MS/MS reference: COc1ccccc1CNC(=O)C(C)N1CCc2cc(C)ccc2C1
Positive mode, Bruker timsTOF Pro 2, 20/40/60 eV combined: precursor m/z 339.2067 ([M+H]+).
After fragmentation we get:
Product m/z: 91.0543,116.0623,119.0857,121.0651,131.0859,133.1015,144.0812,159.1045,174.1282,339.2074
Relative: 9,2,4,4,11,4,4,3,100,21
